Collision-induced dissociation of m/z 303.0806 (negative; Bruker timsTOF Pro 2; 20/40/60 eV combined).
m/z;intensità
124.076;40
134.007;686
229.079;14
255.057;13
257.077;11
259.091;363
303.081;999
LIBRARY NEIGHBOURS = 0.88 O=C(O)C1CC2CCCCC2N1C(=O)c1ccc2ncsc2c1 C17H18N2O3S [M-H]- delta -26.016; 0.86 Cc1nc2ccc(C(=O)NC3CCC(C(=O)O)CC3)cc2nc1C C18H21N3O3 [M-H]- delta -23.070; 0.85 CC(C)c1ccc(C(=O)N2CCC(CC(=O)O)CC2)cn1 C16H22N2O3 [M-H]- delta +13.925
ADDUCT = [M-H]-
FORMULA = C15H16N2O3S
FRAGMENTS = 259.091 C14H15N2OS-; 134.007 C7H4NS-; 124.076 C7H10NO-
NEUTRAL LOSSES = CO2 (carbon dioxide) to 259.091
NAME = 2-[1-(1,3-benzothiazole-6-carbonyl)piperidin-4-yl]acetic acid
SMILES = O=C(O)CC1CCN(C(=O)c2ccc3ncsc3c2)CC1
